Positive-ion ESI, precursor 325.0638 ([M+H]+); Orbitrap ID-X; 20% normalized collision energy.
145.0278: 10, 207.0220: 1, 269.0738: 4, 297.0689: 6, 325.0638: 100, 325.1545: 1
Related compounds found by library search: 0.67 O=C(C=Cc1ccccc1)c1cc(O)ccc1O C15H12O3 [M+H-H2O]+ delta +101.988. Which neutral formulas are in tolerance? C17H12N2O3S (-1.0 ppm), C13H16F3O2PS (+1.4 ppm), C10H18ClN4O2PS (-3.5 ppm), C19H13ClO3 (+3.7 ppm); 47 CHNOPSFCl formulas within 5 ppm. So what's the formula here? C17H12N2O3S. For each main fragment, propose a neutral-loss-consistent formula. 297.0689 C16H13N2O2S+. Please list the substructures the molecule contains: methoxy, benzene ring, thiazole, pyrimidine. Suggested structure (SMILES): s1c2cc(OC)ccc2n2c(=O)c(-c3ccccc3)c(O)nc12.
